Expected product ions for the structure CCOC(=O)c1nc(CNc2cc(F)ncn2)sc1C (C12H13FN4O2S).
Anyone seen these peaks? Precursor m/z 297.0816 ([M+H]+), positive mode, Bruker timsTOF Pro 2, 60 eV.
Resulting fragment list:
82.9954 15
97.0200 52
99.0361 9
110.0063 15
124.0308 10
126.0465 100
137.0385 18
138.0010 8
Ion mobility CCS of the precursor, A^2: 163.4
